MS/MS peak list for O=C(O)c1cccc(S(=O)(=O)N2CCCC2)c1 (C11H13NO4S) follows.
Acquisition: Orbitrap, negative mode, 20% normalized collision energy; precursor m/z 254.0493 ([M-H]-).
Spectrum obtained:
134.028:100[C4H8NO2S-] 210.059:89[C10H12NO2S-] 141.001:85[C6H5O2S-] 254.048:72[C11H12NO4S-] 63.962:6[O2S-] 64.970:6[HO2S-]
